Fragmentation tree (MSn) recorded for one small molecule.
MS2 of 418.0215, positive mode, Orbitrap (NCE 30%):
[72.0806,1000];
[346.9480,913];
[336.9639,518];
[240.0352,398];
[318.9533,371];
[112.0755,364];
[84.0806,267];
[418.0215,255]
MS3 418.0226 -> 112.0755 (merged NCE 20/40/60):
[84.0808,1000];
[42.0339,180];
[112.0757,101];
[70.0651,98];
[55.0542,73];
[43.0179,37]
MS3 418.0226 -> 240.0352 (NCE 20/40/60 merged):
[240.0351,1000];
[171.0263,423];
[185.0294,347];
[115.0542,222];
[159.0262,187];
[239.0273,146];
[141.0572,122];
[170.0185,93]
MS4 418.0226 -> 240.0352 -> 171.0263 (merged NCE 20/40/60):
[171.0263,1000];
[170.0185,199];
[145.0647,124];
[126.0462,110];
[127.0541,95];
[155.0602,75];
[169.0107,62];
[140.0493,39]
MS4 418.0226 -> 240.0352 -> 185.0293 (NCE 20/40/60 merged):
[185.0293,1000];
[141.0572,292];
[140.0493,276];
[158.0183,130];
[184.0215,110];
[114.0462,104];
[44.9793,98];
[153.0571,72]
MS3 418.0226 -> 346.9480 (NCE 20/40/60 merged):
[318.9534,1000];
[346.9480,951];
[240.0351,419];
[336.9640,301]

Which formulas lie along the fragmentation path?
C18H17BrN3O2S+ -(C12H7BrN2OS)-> C6H10NO+
C18H17BrN3O2S+ -(C4H9N)-> C14H8BrN2O2S+
Q: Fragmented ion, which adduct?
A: [M+H]+
Q: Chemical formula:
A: C18H16BrN3O2S
Q: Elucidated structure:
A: O=C(Cn1cnc2scc(-c3ccc(Br)cc3)c2c1=O)N1CCCC1
